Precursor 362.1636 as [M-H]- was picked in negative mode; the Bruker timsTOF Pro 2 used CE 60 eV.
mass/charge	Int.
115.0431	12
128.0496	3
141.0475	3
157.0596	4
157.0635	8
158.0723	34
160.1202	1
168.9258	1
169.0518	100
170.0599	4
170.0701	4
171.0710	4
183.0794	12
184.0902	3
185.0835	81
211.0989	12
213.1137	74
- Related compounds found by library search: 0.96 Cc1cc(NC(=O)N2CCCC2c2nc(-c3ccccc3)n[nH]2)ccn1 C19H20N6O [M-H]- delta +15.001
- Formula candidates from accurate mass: C16H30Cl2F3N (+0.4 ppm), C17H30FNO2S2 (+1.9 ppm), C20H21N5O2 (+3.7 ppm), C14H26FN5O3S (-8.7 ppm); 52 CHNOPSFCl formulas within 10 ppm
- Which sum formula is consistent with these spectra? C20H21N5O2
- Fragment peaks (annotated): 213.1137 C12H13N4-; 211.0989 C12H11N4-; 185.0835 C10H9N4-; 170.0599 C11H8NO-; 169.0518 C9H5N4-; 158.0723 C9H8N3-
- Substructure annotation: methoxy, urea, benzene ring, pyrrolidine
- Please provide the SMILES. c1(OC)ccc(NC(=O)N2CCCC2c2nc(-c3ccccc3)n[nH]2)cc1
- Common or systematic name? N-(4-methoxyphenyl)-2-(3-phenyl-1H-1,2,4-triazol-5-yl)pyrrolidine-1-carboxamide
